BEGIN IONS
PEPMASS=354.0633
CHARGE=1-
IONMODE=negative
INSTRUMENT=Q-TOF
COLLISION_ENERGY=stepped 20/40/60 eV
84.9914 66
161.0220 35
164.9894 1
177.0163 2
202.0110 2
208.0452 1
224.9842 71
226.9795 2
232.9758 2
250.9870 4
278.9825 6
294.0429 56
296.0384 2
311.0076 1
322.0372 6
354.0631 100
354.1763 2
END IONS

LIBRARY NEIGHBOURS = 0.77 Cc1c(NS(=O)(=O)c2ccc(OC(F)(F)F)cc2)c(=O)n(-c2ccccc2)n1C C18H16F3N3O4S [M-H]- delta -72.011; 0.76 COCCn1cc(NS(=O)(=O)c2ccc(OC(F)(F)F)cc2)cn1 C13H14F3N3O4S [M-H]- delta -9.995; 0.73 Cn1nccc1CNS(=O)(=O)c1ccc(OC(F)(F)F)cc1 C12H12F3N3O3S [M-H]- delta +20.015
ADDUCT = [M-H]-
FORMULA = C13H16F3NO5S
FRAGMENTS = 322.0372 C12H11F3NO4S-, 294.0429 C11H11F3NO3S-, 224.9842 C7H4F3O3S-, 161.0220 C7H4F3O-, 84.9914 CF3O-
SMILES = COC(=O)C(NS(=O)(=O)c1ccc(OC(F)(F)F)cc1)C(C)C
